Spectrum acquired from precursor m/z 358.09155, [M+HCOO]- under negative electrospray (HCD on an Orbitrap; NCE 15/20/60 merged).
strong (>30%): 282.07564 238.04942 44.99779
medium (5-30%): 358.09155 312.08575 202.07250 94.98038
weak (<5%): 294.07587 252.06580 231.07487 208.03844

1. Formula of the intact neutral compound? C12H16ClN5O3
2. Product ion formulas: 312.08575 C12H15ClN5O3-; 282.07564 C11H13ClN5O2-; 252.06580 C10H11ClN5O-
3. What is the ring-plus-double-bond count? 7
4. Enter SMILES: OCC(O)Cn1cnc(Cl)c2nc(N3CCOCC3)nc1-2
